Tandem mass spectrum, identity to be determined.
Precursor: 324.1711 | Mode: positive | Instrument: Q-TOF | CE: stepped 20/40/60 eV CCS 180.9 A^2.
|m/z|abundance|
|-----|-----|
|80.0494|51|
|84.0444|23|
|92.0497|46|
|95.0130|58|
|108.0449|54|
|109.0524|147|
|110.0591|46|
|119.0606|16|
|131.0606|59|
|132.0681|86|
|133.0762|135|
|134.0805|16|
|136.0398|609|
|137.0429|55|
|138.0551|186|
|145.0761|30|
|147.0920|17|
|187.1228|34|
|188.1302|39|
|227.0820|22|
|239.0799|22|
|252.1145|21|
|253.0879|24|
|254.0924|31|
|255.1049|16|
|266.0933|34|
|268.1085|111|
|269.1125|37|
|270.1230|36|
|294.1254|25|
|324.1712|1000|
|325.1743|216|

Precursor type [M+H]+; M(neutral) = 324.1711 - 1.0073 = 323.1638 Da.
The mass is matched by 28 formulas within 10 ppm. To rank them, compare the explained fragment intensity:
C19H21N3O2 +1.4 ppm, 84%
C14H22ClN7 +4.0 ppm, 83%
C16H25N3O2S -9.0 ppm, 76%
C16H22FN3O3 -2.2 ppm, 74%
C12H21N9S -0.7 ppm, 73%
best_formula=C19H21N3O2 ppm_error=+1.4 rdbe=11
Fragment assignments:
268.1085 C15H14N3O2+, loss of C4H8
138.0551 C7H8NO2+, loss of C12H14N2
136.0398 C7H6NO2+, loss of C12H16N2
133.0762 C8H9N2+, loss of C11H13NO2
109.0524 C6H7NO+, loss of C13H15N2O
Final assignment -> 5-[4-(cyclopropylmethyl)-1,2,3,4-tetrahydroquinoxaline-1-carbonyl]-1-methyl-1,2-dihydropyridin-2-one, C19H21N3O2, Cn1cc(C(=O)N2CCN(CC3CC3)c3ccccc32)ccc1=O
